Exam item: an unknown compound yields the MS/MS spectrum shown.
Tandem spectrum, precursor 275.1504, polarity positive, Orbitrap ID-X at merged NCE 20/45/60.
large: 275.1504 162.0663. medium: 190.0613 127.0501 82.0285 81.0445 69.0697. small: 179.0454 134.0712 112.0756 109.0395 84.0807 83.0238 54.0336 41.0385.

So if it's [M+H]+, the molecule itself is 275.1504 - 1.0073 = 274.1431 Da.
Candidate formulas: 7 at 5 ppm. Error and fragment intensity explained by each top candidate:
C14H18N4O2 +0.5 ppm, 97%
C9H21F3N4S -2.8 ppm, 26%
C11H19FN4O3 -3.6 ppm, 44%
C9H19ClN8 +3.7 ppm, 74%
m/z 82.0285 unexplained by C9H19ClN8; explained by C14H18N4O2 as C4H4NO+.
We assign C14H18N4O2, which fits the MS/MS peaks best (+0.5 ppm; RDBE = 8).
Annotated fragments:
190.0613 C9H8N3O2+, loss of piperidine (C5H11N)
162.0663 C8H8N3O+, loss of C6H11NO
112.0756 C6H10NO+, loss of C8H9N3O
82.0285 C4H4NO+, loss of C10H15N3O
69.0697 C5H9+, loss of C9H10N4O2
Cleaved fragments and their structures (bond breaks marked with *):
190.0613 *C(=O)c1c(C)nc2ccc(OC)nn12
162.0663 *c1c(C)nc2ccc(OC)nn12
112.0756 *C(=O)N1CCCCC1
69.0697 *CCCCC*
It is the C14H18N4O2 compound drawn as C1CCCCN1C(=O)c1c(C)nc2ccc(OC)nn12.
